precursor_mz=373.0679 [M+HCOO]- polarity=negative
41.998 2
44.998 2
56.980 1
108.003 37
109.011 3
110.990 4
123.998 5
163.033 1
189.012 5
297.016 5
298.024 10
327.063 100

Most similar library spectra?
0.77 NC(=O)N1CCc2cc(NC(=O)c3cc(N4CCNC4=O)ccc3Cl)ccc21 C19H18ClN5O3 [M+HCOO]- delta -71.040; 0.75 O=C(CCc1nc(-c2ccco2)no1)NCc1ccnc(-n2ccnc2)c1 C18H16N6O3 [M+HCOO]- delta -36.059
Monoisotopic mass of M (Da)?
328.0704
Possible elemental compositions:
C6H16ClF3N6O2S (+0.3 ppm), C9H18ClN4O5P (-1.9 ppm), C17H16N2OS2 (-2.2 ppm); 48 CHNOPSFCl formulas within 5 ppm
Q: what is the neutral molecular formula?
C17H16N2OS2
Product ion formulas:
327.063 C17H15N2OS2-; 298.024 C15H10N2OS2-; 297.016 C15H9N2OS2-; 189.012 C9H5N2OS-; 108.003 C6H4S-
What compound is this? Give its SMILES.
CCSc1cccc(C(=O)Nc2ccc3nc(C)sc3c2)c1
Instrument:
Orbitrap ID-X
CE:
stepped or merged NCE 15/20/60
